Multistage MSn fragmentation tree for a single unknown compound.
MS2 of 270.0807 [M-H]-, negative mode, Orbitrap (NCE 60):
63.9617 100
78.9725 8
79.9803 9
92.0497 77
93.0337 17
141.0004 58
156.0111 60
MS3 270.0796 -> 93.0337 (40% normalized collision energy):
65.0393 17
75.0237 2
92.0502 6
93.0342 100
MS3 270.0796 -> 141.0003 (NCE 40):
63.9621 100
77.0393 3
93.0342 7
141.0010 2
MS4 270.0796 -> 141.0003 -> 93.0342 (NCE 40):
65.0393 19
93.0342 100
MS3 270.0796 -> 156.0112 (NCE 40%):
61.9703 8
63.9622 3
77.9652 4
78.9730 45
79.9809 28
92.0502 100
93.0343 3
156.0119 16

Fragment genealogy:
C12H16NO4S- -(C6H11NO3S)-> C6H5O-
Candidate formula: C12H17NO4S. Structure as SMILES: C(C)(C)CC(NS(=O)(=O)c1ccccc1)C(=O)O.
